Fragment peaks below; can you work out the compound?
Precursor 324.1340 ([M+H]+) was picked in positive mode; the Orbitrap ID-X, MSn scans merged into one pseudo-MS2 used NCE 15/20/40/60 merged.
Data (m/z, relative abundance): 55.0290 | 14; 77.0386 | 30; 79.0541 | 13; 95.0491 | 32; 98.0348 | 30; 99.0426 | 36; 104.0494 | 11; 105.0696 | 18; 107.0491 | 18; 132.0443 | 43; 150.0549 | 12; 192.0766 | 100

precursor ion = C18H18N3O3+
formula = C18H17N3O3
smiles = O(Cc1nnc(NC(=O)CCc2ccccc2)o1)c1ccccc1
